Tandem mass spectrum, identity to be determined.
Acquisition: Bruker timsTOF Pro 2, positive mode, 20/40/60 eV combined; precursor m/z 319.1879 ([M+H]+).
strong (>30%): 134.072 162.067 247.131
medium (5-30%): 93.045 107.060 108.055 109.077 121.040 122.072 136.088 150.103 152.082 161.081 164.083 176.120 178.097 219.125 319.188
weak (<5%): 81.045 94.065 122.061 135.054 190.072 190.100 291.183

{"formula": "C15H22N6O2", "groups": "amide; morpholine; pyrazole", "smiles": "Cc1c(C(=O)N2CC(C)OCC2(C)C)nnn1-c1ccn(C)n1"}
